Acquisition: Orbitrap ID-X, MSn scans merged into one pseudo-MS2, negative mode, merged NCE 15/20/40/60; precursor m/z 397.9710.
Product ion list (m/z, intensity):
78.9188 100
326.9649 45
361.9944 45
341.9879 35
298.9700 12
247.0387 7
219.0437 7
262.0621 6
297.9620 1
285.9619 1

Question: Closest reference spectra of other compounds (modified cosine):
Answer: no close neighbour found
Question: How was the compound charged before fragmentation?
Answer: [M+Cl]-
Question: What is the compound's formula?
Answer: C15H11BrFN3O2
Question: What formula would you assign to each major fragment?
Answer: 361.9944 C15H10BrFN3O2-; 341.9879 C15H9BrN3O2-; 326.9649 C14H6BrN3O2-; 262.0621 C15H8N3O2-; 247.0387 C14H5N3O2-; 78.9188 Br-
Question: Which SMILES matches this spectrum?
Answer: COc1cc2c(Nc3ccc(Br)cc3F)ncnc2cc1O
